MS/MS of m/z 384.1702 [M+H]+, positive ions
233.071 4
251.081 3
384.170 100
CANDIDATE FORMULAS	C24H21N3O2 (-1.2 ppm), C18H32Cl2FNS (+3.3 ppm), C14H30N3O5PS (-3.8 ppm); 41 CHNOPSFCl formulas within 5 ppm
FORMULA	C24H21N3O2
FRAGMENTS	233.071 C15H9N2O+
SMILES	O=C(NC(CO)Cc1ccccc1)c1cc(-c2ccccn2)nc2ccccc12
INSTRUMENT	Orbitrap ID-X
COLLISION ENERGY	NCE 20
